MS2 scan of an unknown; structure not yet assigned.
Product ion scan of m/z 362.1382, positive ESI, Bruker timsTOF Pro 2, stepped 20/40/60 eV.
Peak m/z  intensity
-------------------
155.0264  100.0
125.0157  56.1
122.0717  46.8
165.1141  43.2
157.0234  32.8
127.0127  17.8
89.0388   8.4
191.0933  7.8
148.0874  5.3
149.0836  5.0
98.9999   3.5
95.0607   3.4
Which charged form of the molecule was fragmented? [M+H]+
Empirical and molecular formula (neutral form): C17H20ClN5O2
Which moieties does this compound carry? methoxy; aniline nitrogen; urea; benzene ring; piperazine; pyrimidine; aryl chloride
Structure, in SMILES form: COc1cc(Cl)ccc1CNC(=O)N1CCN(c2ncccn2)CC1
Identify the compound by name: N-[(4-chloro-2-methoxyphenyl)methyl]-4-(pyrimidin-2-yl)piperazine-1-carboxamide
